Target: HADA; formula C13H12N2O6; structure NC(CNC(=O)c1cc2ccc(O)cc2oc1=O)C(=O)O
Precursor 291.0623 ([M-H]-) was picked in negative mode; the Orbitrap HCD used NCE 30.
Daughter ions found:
41.9983, 4 [CNO-]; 129.0306, 6 [C4H5N2O3-]
161.0244, 100 [C9H5O3-]; 186.0195, 29 [C10H4NO3-]
204.0299, 37 [C10H6NO4-]; 229.0615, 10 [C12H9N2O3-]
230.0455, 6 [C12H8NO4-]; 291.0616, 7 [C13H11N2O6-]
